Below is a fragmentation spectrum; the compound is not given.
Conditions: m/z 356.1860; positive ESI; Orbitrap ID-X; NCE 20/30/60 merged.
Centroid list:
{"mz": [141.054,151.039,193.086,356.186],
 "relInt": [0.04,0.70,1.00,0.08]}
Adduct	[M+H]+
Formula	C21H25NO4
Smiles	CCCOc1ccc(C(=O)NCC2OCCc3ccccc32)cc1OC
Name	N-(3,4-dihydro-1H-isochromen-1-ylmethyl)-3-methoxy-4-propoxybenzamide
